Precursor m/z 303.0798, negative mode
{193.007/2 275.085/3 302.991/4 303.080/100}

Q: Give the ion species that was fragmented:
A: [M-H]-
Q: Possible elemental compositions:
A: C17H17ClO3 (+1.5 ppm), C15H16N2O3S (-3.6 ppm), C8H21N2O6PS (+4.2 ppm); 29 CHNOPSFCl formulas within 5 ppm
Q: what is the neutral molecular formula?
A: C15H16N2O3S
Q: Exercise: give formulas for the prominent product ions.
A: 275.085 C14H15N2O2S-
Q: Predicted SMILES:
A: O=C(Nc1nc2cc3c(cc2s1)OCO3)C1CCCCC1
Q: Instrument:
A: Orbitrap ID-X
Q: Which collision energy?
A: NCE 20%
